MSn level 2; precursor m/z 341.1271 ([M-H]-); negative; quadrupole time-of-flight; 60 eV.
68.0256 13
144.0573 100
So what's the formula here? C17H18N4O4
In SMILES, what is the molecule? O=C(c1ccc(-n2cnnc2)cc1)N1CC2COCCC2(C(=O)O)C1
